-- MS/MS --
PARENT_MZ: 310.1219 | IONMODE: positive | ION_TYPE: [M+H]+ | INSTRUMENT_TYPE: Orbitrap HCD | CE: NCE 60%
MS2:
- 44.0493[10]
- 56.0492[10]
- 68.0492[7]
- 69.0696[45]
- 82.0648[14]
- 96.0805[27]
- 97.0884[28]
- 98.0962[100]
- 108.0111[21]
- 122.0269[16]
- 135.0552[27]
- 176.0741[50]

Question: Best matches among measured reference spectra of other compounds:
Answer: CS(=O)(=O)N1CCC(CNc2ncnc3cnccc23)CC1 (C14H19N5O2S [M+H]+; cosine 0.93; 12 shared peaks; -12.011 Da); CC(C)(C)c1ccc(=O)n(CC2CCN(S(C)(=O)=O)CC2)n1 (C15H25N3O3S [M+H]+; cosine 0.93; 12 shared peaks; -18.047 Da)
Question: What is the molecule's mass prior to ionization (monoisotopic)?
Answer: 309.1147
Question: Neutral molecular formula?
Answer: C14H19N3O3S
Question: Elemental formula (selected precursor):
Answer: C14H20N3O3S+
Question: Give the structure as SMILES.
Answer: CS(=O)(=O)N1CCC(CNc2nc3ccccc3o2)CC1
